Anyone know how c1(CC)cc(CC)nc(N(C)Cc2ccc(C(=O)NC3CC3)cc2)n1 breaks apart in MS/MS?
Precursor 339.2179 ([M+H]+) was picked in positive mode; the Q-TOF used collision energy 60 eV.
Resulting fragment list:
146.0970 <84> 144.0813 <96> 131.0730 <261> 130.0662 <328> 129.0698 <452> 128.0624 <999> 127.0546 <405> 119.0860 <127> 105.0704 <129> 103.0546 <111> 91.0543 <378> 90.0470 <743> 89.0392 <242> 77.0394 <122>
